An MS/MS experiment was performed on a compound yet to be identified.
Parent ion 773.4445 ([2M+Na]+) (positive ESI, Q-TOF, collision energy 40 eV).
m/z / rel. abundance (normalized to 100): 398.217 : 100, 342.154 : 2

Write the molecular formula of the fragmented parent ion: C38H58N10NaO6+
Which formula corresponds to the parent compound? C19H29N5O3
Detected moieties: amide, methoxy, pyrrolidine, pyrazole
Give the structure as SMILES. n1c(C(=O)N2CC(OC)CC2c2nnc(C)o2)cc(C(C)C)n1C(C)(C)C
